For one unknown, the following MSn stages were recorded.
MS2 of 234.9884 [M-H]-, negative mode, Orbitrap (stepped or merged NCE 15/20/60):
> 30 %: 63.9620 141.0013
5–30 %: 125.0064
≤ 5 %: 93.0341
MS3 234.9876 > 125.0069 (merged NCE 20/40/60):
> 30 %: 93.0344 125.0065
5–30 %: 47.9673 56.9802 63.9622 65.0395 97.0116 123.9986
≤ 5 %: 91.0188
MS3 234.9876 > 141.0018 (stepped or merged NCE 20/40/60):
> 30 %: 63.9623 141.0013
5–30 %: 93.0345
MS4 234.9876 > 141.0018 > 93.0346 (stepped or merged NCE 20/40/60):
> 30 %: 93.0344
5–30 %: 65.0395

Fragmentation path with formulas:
C8H5F2O4S- -(C2F2O3)-> C6H5OS-
C8H5F2O4S- -(C2F2O2)-> C6H5O2S- -(OS)-> C6H5O-
formula: C8H6F2O4S
smiles: O=C(O)c1ccccc1S(=O)(=O)C(F)F
